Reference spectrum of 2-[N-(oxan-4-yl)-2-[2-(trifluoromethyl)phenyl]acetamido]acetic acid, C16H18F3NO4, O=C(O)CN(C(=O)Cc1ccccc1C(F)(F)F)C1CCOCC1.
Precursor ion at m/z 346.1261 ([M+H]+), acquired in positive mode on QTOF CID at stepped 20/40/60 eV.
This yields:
dominant at m/z 160.098 [C7H14NO3+], 159.042 [C8H6F3+].
intermediate at m/z 346.127 [C16H19F3NO4+], 262.069 [C11H11F3NO3+], 242.063 [C11H10F2NO3+], 114.092 [C6H12NO+], 109.045 [C7H6F+], 88.040 [C3H6NO2+].
CCS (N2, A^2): 171.2
